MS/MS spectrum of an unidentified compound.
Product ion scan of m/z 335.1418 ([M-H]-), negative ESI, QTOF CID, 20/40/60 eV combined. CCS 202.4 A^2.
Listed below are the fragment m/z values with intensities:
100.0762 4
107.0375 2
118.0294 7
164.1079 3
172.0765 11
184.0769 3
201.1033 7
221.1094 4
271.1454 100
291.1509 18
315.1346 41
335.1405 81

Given [M-H]-, one obtains M = 335.1418 + 1.0073 = 336.1491 Da.
The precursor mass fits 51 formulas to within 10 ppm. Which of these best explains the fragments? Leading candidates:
C10H21FN8O2S -0.4 ppm, 96%
C9H23ClF2N6O3 +0.8 ppm, 97%
C8H23F2N6O4P +1.3 ppm, 97%
C17H21FN2O4 +1.6 ppm, 100%
C15H23F3N2OS +2.3 ppm, 81%
Taking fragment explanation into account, C17H21FN2O4 ranks highest (+1.6 ppm; RDBE 8).
Major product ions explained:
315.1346 C17H19N2O4-, loss of hydrogen fluoride (FH)
291.1509 C16H20FN2O2-, loss of carbon dioxide (CO2)
271.1454 C16H19N2O2-, loss of CHFO2
221.1094 C12H14FN2O-, loss of C5H6O3
201.1033 C12H13N2O-, loss of C5H7FO3
172.0765 C11H10NO-, loss of C6H10FNO3
118.0294 C7H4NO-, loss of C10H16FNO3
Substructures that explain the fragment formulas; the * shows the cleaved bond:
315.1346 *c1cc(C(=O)O)ccc1NC(=O)C1CCN(C(=O)C(C)C)CC1
291.1509 *c1ccc(NC(=O)C2CCN(C(=O)C(C)C)CC2)c(F)c1
271.1454 *c1ccc(NC(=O)C2CCN(C(=O)C(C)C)CC2)c(*)c1
221.1094 *c1ccc(NC(=O)C2CCN(*)CC2)c(F)c1
Conclusion: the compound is CC(C)C(=O)N1CCC(C(=O)Nc2ccc(C(=O)O)cc2F)CC1, formula C17H21FN2O4.
